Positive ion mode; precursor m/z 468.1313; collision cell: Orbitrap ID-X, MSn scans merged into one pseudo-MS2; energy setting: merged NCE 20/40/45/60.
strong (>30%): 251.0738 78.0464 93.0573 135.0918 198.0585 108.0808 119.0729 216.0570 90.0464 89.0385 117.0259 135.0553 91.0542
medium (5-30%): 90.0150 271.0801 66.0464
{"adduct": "[M+H]+", "formula": "C20H20F3N5O3S", "precursor_ion": "C20H21F3N5O3S+", "fragments": "251.0738 C11H9F2N4O+; 216.0570 C11H7FN3O+; 135.0918 C8H11N2+; 108.0808 C7H10N+; 89.0385 C7H5+", "groups": "phenol, aniline nitrogen, sulfonamide, benzene ring, pyrimidine, trifluoromethyl", "smiles": "CN(c1cccc(CNc2nc(Nc3ccc(O)cc3)ncc2C(F)(F)F)c1)S(C)(=O)=O"}
